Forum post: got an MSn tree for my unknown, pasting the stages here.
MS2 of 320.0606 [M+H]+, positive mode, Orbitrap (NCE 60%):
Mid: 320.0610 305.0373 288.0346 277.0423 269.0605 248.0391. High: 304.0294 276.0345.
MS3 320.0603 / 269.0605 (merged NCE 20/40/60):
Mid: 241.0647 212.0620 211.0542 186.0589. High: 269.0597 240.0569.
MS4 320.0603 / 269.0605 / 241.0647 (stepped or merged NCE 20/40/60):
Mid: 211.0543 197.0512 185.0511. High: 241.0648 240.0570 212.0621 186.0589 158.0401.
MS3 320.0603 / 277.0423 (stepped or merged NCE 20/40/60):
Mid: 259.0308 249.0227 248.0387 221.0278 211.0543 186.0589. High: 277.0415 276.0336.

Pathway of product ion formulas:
C15H12ClFN3O2+, minus CH4Cl gives C14H8FN3O2+, minus CO gives C13H8FN3O+
{"formula": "C15H11ClFN3O2", "smiles": "COc1cc2ncnc(Nc3ccc(F)c(Cl)c3)c2cc1O"}
